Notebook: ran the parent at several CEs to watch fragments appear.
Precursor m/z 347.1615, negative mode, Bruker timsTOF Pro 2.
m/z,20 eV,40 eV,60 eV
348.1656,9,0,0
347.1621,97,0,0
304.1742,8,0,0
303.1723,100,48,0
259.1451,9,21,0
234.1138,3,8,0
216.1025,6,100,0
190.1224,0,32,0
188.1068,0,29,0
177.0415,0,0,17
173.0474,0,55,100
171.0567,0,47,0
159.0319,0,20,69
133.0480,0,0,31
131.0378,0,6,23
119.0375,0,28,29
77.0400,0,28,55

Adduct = [M-H]-
Fragments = 303.1723 C17H23N2O3-, 259.1451 C15H19N2O2-, 177.0415 C9H7NO3-, 131.0378 C8H5NO-, 119.0375 C7H5NO-, 77.0400 C6H5-
Formula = C18H24N2O5
Smiles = CC(C)CC(NC(=O)c1ccc(C(=O)O)cc1)C(=O)N1CCOCC1
